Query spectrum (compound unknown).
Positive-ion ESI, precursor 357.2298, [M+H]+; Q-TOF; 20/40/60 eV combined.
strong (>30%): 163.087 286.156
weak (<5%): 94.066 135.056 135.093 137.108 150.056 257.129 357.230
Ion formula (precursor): C20H29N4O2+
What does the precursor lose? C4H9N (pyrrolidine) to 286.156
Which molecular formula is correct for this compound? C20H28N4O2
How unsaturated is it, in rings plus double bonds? 9
Please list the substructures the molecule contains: amide, tertiary amine, pyrrolidine, furan, pyrazole
Q: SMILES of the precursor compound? Cc1ccc(C(CNC(=O)c2c3c(nn2C)CCCC3)N2CCCC2)o1
